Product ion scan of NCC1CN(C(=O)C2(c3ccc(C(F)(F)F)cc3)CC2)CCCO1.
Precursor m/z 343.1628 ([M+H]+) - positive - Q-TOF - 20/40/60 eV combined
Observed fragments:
343.163 83 (C17H22F3N2O2+)
326.137 65 (C17H19F3NO2+)
270.111 4 (C14H15F3NO+)
213.053 11 (C11H8F3O+)
185.058 100 (C10H8F3+)
183.043 4 (C10H6F3+)
165.052 72
164.044 10
145.046 14
116.063 13
115.055 6
114.092 5 (C6H12NO+)
Ion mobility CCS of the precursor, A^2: 178.7
